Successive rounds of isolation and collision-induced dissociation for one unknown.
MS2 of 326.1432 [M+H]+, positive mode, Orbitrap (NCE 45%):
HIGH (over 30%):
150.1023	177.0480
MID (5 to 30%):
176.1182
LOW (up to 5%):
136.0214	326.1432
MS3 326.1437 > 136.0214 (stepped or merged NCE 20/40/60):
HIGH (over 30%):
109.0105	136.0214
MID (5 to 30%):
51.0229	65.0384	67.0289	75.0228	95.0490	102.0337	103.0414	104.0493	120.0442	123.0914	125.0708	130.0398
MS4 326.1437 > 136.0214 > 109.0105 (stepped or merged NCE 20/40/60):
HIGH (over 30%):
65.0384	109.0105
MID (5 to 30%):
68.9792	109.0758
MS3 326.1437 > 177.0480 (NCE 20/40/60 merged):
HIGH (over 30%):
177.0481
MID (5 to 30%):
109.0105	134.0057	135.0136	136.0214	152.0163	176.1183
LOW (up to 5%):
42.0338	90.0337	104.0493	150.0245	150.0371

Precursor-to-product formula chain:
C17H20N5S+ -(C10H14N4)-> C7H6NS+ -(CHN)-> C6H5S+
C17H20N5S+ -(C8H11N3)-> C9H9N2S+
Formula	C17H19N5S
Smiles	Cc1cc(C)nc(N2CCN(c3nsc4ccccc34)CC2)n1
